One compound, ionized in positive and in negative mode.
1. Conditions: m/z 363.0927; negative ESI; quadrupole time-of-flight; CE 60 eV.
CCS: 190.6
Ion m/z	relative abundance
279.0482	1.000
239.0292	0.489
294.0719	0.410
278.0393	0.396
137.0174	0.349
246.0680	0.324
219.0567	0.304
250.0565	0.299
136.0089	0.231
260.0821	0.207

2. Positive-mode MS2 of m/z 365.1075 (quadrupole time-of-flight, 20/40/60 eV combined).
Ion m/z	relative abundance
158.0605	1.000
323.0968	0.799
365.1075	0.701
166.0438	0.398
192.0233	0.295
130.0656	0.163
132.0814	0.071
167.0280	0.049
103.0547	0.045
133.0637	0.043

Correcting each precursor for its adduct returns 364.1000 from 363.0927 as [M-H]-, 364.1002 from 365.1075 as [M+H]+.
formula	C19H16N4O2S
fragments	from the [M+H]+ precursor, 323.0968 C17H15N4OS+; 192.0233 C8H6N3OS+; 166.0438 C7H8N3S+; 158.0605 C10H8NO+; 130.0656 C9H8N+
smiles	CC(=O)Nc1nc2ccc(NC(=O)c3cn(C)c4ccccc34)cc2s1
